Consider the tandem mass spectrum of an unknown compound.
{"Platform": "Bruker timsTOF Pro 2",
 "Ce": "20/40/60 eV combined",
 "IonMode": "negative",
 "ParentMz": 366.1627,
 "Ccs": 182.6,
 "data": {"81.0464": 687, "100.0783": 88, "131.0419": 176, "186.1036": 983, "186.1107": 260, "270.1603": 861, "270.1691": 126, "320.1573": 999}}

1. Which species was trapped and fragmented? [M+HCOO]-
2. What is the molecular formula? C17H21F2N3O
3. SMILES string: CCCCC(=O)NC(Cc1nccn1C(F)F)c1ccccc1
4. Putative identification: N-{2-[1-(difluoromethyl)-1H-imidazol-2-yl]-1-phenylethyl}pentanamide
